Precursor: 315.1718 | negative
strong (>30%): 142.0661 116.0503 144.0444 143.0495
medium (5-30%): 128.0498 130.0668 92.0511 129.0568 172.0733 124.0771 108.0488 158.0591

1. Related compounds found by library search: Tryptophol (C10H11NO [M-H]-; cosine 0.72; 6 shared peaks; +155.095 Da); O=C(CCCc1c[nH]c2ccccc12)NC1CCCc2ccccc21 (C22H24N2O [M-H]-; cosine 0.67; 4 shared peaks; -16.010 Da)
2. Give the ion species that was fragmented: [M-H]-
3. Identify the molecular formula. C18H24N2O3
4. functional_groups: carboxylic acid; amide; aniline nitrogen; benzene ring; piperidine
5. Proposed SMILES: CC1CCN(C(=O)CN2CC(CC(=O)O)c3ccccc32)CC1
6. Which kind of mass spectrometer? Bruker timsTOF Pro 2
7. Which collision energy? 60 eV
8. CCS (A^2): 178.8
